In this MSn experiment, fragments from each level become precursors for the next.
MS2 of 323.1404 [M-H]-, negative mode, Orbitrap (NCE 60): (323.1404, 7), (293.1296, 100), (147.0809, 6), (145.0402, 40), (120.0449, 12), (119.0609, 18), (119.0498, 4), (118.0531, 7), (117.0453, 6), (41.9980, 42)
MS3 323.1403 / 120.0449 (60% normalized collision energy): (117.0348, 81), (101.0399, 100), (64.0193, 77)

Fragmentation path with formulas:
C19H19N2O3-, minus C12H13NO2 gives C7H6NO-
{"formula": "C19H20N2O3", "smiles": "O=C(Nc1cnc2c(c1)COCC2)c1cccc(C2CCOC2)c1"}
